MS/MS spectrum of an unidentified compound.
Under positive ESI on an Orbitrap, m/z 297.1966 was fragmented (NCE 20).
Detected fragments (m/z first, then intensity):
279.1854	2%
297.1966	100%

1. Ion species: [M+H]+
2. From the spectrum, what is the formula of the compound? C19H24N2O
3. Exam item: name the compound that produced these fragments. 14-Isoeburnamine
4. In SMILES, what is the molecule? CCC12CCCN3CCc4c(n(c5ccccc45)C(O)C1)C32
